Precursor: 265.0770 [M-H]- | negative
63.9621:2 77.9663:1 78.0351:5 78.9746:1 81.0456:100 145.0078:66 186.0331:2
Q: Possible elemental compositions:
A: C12H20Cl2O2 (+0.9 ppm), C11H14N4O2S (+2.0 ppm), C8H12F2N4O4 (+6.1 ppm), C13H12F2N2O2 (-9.0 ppm); 23 CHNOPSFCl formulas within 10 ppm
Q: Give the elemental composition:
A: C11H14N4O2S
Q: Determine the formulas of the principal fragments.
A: 145.0078 C4H5N2O2S-; 81.0456 C4H5N2-; 78.0351 C5H4N-
Q: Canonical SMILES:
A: CC(NS(=O)(=O)c1cnn(C)c1)c1cccnc1
Q: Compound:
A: 1-methyl-N-[1-(pyridin-3-yl)ethyl]-1H-pyrazole-4-sulfonamide
Q: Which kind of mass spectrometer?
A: Bruker timsTOF Pro 2
Q: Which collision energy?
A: 40 eV
Q: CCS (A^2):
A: 158.6
